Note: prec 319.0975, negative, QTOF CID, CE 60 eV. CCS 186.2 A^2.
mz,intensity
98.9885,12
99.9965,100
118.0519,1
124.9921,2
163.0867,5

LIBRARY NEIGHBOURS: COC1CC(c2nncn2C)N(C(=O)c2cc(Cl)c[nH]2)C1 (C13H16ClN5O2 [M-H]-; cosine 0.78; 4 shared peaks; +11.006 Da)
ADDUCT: [M-H]-
CANDIDATE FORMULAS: C15H17ClN4O2 (+2.4 ppm), C7H22Cl2N8S (-5.4 ppm), C10H17ClF4N4O (+6.5 ppm), C9H22Cl2N4O4 (+9.3 ppm); 69 CHNOPSFCl formulas within 10 ppm
FORMULA: C15H17ClN4O2
PRECURSOR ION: C15H16ClN4O2-
FRAGMENTS: 163.0867 C9H11N2O-, 99.9965 C4H3ClN-, 98.9885 C4H2ClN-
SMILES: O=C(NCc1ccc(N2CCOCC2)nc1)c1cc(Cl)c[nH]1
NAME: 4-chloro-N-{[6-(morpholin-4-yl)pyridin-3-yl]methyl}-1H-pyrrole-2-carboxamide
